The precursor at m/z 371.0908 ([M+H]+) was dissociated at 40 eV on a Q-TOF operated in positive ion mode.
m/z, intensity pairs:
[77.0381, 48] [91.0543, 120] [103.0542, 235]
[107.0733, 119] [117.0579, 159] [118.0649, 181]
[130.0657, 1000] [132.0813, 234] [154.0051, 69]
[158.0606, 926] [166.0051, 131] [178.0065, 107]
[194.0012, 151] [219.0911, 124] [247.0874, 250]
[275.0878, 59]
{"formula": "C18H15ClN4O3", "name": "methyl 4-chloro-3-[1-(4-methylphenyl)-1H-1,2,3-triazole-4-amido]benzoate", "smiles": "COC(=O)c1ccc(Cl)c(NC(=O)c2cn(-c3ccc(C)cc3)nn2)c1"}
